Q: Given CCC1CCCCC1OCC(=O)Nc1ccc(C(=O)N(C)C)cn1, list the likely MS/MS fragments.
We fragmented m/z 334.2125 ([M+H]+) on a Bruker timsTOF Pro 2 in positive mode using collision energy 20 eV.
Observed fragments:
     peak_mz       I(rel)          Ion
--------------------------------------
     224.104          100  C10H14N3O3+
     206.093           43  C10H12N3O2+
     334.213           30  C18H28N3O3+
     111.117            7       C8H15+
     166.098            2    C8H12N3O+
